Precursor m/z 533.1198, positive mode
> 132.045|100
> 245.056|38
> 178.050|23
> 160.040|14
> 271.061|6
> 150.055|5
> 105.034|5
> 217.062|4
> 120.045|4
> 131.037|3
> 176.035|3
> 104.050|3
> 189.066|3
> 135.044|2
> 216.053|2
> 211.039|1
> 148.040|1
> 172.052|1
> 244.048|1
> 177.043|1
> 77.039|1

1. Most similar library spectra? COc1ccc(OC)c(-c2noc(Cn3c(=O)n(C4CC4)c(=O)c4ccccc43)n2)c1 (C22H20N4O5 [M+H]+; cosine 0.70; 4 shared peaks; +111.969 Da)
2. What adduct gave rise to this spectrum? [M+H]+
3. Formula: C27H20N2O10
4. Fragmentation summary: 245.056 C12H9N2O4+, 178.050 C9H8NO3+, 132.045 C8H6NO+
5. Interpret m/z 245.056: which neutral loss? C15H12O6
6. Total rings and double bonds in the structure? 19
7. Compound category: Diphenylethers
8. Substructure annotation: ester; lactam; imide; aldehyde; phenol; methoxy; benzene ring
9. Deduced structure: COc1ccc(C(=O)OC2C=COC=C3C=C4C(=O)N(C)C(=O)C(=O)N4C32)cc1Oc1cc(C=O)ccc1O
10. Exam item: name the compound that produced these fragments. Dethiosecoemestrin
11. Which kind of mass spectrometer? Orbitrap ID-X
12. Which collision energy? NCE 60
